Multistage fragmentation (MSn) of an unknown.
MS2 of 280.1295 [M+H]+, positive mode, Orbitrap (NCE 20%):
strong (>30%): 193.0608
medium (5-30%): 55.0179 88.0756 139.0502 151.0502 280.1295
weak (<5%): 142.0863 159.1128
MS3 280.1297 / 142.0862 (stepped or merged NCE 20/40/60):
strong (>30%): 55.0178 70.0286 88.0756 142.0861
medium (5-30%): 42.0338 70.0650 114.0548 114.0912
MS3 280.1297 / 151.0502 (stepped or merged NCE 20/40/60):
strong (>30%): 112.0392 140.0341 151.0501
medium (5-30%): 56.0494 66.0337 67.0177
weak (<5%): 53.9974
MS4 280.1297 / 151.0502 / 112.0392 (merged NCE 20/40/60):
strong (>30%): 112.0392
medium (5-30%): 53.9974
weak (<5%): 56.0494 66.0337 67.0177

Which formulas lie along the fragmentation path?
C13H18N3O4+, minus C6H6N2O2 gives C7H12NO2+
C13H18N3O4+, minus C6H11NO2 gives C7H7N2O2+, minus C2HN gives C5H6NO2+
Question: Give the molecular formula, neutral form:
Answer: C13H17N3O4
Question: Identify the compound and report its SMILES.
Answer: O=C(NCCC(=O)N1CCOCC1)c1ncccc1O
